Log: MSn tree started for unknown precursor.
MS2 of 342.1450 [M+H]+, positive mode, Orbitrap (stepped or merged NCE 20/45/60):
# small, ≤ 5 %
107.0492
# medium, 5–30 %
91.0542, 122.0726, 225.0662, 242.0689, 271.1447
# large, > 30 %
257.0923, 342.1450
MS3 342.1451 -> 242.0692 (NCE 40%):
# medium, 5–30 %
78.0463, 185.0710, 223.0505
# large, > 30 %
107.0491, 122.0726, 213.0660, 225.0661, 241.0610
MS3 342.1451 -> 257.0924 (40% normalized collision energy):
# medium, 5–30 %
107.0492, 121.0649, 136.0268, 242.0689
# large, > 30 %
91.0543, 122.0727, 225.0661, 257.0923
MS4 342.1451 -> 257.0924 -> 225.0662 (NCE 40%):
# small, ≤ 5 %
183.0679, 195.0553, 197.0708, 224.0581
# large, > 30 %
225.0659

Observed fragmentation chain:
C18H20N3O4+ -(C5H10NO)-> C13H10N2O3+
C18H20N3O4+ -(C4H7NO)-> C14H13N2O3+ -(CH4O)-> C13H9N2O2+
Formula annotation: C18H19N3O4. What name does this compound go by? AUT1. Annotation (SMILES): CCC1NC(=O)N(c2ccc(Oc3ccc(C)c(OC)c3)nc2)C1=O.
